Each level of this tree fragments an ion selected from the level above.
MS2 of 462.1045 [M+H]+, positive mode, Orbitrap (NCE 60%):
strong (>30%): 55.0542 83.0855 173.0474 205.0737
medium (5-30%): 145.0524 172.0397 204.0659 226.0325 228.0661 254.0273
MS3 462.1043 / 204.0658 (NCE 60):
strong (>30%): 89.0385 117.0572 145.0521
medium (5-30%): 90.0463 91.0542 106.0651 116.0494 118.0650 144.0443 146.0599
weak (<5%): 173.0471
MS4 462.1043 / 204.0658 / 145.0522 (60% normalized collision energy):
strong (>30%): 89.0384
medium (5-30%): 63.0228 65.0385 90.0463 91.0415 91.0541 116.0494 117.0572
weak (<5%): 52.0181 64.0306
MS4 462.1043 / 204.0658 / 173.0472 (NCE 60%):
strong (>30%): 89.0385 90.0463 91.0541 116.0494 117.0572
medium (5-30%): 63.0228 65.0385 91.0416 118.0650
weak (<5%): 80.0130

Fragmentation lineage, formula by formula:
C22H24NO6S2+, minus C11H14O3S2 gives C11H10NO3+, minus CH3O gives C10H7NO2+
Composition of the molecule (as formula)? C22H23NO6S2. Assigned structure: c1c(N(C(=O)C2CCCCC2)S(=O)(=O)c2cccs2)ccc2oc(C)c(C(=O)OC)c12. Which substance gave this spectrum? methyl 5-[(cyclohexylcarbonyl)(2-thienylsulfonyl)amino]-2-methyl-1-benzofuran-3-carboxylate.
